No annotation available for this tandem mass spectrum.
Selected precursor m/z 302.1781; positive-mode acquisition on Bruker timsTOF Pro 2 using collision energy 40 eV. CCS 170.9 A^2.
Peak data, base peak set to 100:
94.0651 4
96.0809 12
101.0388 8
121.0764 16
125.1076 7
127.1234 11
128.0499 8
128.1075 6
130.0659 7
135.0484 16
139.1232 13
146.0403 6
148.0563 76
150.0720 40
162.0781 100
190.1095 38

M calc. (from [M+H]+): 302.1781 - 1.0073 = 301.1708 Da
The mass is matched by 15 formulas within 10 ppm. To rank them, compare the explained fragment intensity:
C16H20FN5 +1.8 ppm, 98%
C15H27NO3S -1.1 ppm, 44%
C8H24FN7O2S +4.0 ppm, 44%
Assigning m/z 190.1095 as C9H12N5+ works for C16H20FN5; the same peak has no subformula in C15H27NO3S.
The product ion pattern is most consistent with C16H20FN5 (mass error +1.8 ppm, RDBE 9).
Top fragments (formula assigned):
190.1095 C9H12N5+, loss of C7H9F
139.1232 C8H15N2+, loss of C8H6FN3
127.1234 C7H15N2+, loss of C9H6FN3
125.1076 C7H13N2+, loss of C9H8FN3
121.0764 C7H9N2+, loss of C9H12FN3
96.0809 C6H10N+, loss of C10H11FN4
94.0651 C6H8N+, loss of C10H13FN4
Confirmed: CN1CC2CN(Cc3cn(-c4ccc(F)cc4)nn3)CC2C1 (C16H20FN5).
